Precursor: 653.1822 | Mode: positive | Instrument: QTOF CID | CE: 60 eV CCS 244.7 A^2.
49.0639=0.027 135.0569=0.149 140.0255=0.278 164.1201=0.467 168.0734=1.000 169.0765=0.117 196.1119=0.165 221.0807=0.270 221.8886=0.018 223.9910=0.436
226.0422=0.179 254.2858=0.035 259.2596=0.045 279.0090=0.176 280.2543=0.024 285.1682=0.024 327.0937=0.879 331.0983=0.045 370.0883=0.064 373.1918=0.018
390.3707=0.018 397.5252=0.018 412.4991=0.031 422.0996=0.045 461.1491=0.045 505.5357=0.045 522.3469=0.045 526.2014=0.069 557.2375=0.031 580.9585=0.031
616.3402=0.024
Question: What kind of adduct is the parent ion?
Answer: [2M+H]+
Question: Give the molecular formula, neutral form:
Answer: C13H18N4O2S2
Question: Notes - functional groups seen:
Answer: sulfonamide, pyrazole, thiazole
Question: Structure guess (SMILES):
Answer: CCn1cc(S(=O)(=O)Nc2nc3c(s2)CC(C)CC3)cn1
